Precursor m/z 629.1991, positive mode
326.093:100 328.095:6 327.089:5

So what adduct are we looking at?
[2M+Na]+
Determine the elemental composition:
C15H17N3O2S
Fragment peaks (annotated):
326.093 C15H17N3NaO2S+
Calc. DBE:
9
Which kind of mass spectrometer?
Bruker timsTOF Pro 2
Which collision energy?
40 eV
Collision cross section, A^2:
254.1
